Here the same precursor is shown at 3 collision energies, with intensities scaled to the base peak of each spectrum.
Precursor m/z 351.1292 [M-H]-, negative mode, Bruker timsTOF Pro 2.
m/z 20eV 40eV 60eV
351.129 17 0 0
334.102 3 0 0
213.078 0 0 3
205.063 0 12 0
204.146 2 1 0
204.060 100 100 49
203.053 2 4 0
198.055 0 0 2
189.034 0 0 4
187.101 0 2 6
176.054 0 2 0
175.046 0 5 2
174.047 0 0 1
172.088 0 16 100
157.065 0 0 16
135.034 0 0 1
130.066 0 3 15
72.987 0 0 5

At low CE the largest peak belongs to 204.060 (C10H10N3S-); by high CE, 172.088 (C10H10N3-) is largest.
Q: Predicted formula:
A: C19H20N4OS
Q: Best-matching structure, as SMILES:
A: CCc1ccc(-c2nnc(SC(Cc3ccccc3)C(N)=O)[nH]2)cc1
